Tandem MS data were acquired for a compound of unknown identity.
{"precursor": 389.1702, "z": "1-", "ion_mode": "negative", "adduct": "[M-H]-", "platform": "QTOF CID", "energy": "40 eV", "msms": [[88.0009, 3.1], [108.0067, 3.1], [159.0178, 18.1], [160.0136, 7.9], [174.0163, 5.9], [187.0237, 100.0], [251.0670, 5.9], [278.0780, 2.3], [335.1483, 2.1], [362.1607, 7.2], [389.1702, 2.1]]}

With [M-H]- as the ion type, we get M = 389.1702 + 1.0073 = 390.1775.
10 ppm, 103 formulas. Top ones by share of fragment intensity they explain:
C19H21F3N6 -1.3 ppm, 99%
C14H27N6O5P -1.5 ppm, 95%
C14H27FN8S2 -2.4 ppm, 96%
Since C19H21F3N6 explains more fragment intensity than any rival, it was chosen (-1.3 ppm, RDBE 11).
Major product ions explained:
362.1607 C18H19F3N5-, loss of hydrogen cyanide (CHN)
187.0237 C6H2F3N4-, loss of C13H18N2
Observed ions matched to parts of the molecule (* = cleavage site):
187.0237 *c1ccc2nnc(C(F)(F)F)n2n1
What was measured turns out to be FC(F)(F)c1nnc2ccc(NCc3ccc(CN4CCCCC4)cc3)nn12, i.e. C19H21F3N6.
